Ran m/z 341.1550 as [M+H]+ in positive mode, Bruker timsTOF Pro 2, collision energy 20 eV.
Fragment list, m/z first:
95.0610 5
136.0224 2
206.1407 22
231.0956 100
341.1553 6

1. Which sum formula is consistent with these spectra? C17H20N6S
2. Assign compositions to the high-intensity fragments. 231.0956 C13H15N2S+, 206.1407 C10H16N5+
3. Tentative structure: c1ccc2sc(C3CCCCN3Cc3nnnn3C3CC3)nc2c1
